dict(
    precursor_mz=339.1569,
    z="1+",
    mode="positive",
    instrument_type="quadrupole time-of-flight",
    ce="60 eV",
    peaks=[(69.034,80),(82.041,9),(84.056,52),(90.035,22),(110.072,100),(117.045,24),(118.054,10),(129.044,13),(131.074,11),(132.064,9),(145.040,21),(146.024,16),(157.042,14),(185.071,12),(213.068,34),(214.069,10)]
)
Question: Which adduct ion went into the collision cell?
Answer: [M+H]+
Question: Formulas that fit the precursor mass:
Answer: C15H27ClO6 (0.0 ppm), C17H18N6O2 (+1.5 ppm), C12H18F4N6O (+5.3 ppm); 56 CHNOPSFCl formulas within 10 ppm
Question: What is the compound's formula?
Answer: C17H18N6O2
Question: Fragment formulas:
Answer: 145.040 C8H5N2O+, 117.045 C7H5N2+, 110.072 C5H8N3+, 90.035 C6H4N+, 84.056 C3H6N3+
Question: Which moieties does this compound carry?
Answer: amide, benzene ring
Question: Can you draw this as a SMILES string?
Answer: Cn1ncnc1C(C)NC(=O)c1cccc(-c2noc(C3CC3)n2)c1
